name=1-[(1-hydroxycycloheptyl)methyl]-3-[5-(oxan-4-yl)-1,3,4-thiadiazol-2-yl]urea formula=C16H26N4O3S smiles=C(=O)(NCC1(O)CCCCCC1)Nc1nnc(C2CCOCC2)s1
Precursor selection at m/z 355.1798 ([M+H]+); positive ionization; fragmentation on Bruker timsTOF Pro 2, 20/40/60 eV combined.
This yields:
[67.0545,4 "C5H7+"; 75.0013,10; 100.0218,2; 109.1010,9 "C8H13+"; 126.1282,41 "C8H16N+"; 140.0292,2 "C5H6N3S+"; 142.0436,3 "C5H8N3S+"; 144.1388,17 "C8H18NO+"; 156.0599,4 "C6H10N3S+"; 168.0223,5 "C6H6N3OS+"; 168.0589,11 "C7H10N3S+"; 186.0700,100 "C7H12N3OS+"; 188.0665,6; 194.0384,11 "C8H8N3OS+"; 212.0492,77; 214.0447,5; 229.0764,14; 337.1699,52 "C16H25N4O2S+"; 339.1678,5; 355.1800,24 "C16H27N4O3S+"]
Ion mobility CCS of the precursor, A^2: 190.6
